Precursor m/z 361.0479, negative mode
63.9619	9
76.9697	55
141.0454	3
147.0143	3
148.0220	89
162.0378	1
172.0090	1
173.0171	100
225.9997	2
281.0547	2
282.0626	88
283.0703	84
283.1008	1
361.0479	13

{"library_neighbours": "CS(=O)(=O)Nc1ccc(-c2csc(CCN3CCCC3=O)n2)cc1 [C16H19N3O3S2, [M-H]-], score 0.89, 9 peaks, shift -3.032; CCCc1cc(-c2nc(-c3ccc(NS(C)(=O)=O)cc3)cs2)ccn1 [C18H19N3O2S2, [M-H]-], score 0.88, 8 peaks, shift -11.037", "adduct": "[M-H]-", "formula": "C17H15FN2O2S2", "fragments": "283.0703 C16H12FN2S-, 282.0626 C16H11FN2S-, 173.0171 C9H5N2S-", "rdbe": "11", "groups": "aniline nitrogen; sulfonamide; benzene ring; thiazole; aryl fluoride", "smiles": "c1cc(F)ccc1Cc1nc(-c2ccc(NS(C)(=O)=O)cc2)cs1", "instrument": "Orbitrap ID-X", "collision_energy": "45% (normalized)"}
